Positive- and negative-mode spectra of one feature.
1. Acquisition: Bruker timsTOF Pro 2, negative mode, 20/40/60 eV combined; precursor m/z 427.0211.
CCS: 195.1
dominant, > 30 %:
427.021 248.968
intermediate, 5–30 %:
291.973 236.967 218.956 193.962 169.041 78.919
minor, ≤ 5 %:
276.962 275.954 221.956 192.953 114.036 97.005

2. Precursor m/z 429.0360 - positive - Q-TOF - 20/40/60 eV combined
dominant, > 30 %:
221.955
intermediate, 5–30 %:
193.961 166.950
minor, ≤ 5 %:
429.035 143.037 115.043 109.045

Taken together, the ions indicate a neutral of 428.0284 from 427.0211 as [M-H]-, 428.0287 from 429.0360 as [M+H]+.
1. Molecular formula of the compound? C19H14BrFN4O2
2. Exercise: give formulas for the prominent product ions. from the [M-H]- precursor, 236.967 C9H6BrN2O-; 221.956 C9H5BrNO-; 218.956 C9H4BrN2-; 169.041 C10H5N2O-; 78.919 Br-
3. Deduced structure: O=C(NCc1nc(Cc2ccccc2F)no1)c1cc2cc(Br)ccc2[nH]1
